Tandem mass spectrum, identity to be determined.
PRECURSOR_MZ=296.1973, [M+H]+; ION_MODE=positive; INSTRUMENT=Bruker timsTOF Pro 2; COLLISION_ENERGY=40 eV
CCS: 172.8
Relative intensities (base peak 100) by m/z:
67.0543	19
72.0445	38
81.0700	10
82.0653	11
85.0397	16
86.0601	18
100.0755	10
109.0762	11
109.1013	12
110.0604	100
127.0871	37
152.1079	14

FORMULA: C15H25N3O3
SMILES: CCc1noc(C)c1NC(=O)NCCCC1CCCCO1
NAME: 3-(3-ethyl-5-methyl-1,2-oxazol-4-yl)-1-[3-(oxan-2-yl)propyl]urea
